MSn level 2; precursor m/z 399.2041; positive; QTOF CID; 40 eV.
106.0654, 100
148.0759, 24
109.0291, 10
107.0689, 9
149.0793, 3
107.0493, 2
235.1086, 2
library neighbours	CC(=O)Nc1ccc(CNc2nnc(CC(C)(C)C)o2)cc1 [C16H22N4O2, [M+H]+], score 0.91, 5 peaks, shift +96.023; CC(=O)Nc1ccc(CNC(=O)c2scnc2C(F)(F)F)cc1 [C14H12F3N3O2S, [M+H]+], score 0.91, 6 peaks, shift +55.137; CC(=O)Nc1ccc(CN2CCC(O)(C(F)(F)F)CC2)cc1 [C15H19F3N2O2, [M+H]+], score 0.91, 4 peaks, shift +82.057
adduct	[M+H]+
neutral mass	398.1954
formula	C21H26N4O4
fragments	148.0759 C9H10NO+; 109.0291 C6H5O2+; 106.0654 C7H8N+
groups	amide; urea; benzene ring; piperidine; furan
smiles	c1cc(CNC(=O)N2CCC(NC(=O)c3ccoc3C)CC2)ccc1NC(C)=O
